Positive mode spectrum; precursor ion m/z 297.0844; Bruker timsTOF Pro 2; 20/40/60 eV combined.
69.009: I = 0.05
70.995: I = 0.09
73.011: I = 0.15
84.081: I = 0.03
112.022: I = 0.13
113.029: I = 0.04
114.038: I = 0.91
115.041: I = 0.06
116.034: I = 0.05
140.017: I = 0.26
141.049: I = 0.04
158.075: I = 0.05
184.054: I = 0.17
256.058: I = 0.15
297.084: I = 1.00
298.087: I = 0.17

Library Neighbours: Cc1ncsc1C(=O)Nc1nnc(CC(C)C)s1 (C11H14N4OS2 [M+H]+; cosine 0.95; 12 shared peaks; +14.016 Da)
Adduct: [M+H]+
Formula: C12H16N4OS2
Fragments: 184.054 C7H10N3OS+; 158.075 C6H12N3S+; 141.049 C6H9N2S+; 140.017 C6H6NOS+; 114.038 C5H8NS+; 112.022 C5H6NS+
Smiles: Cc1nc(C)c(C(=O)Nc2nnc(CC(C)C)s2)s1
Name: 2,4-dimethyl-N-[5-(2-methylpropyl)-1,3,4-thiadiazol-2-yl]-1,3-thiazole-5-carboxamide
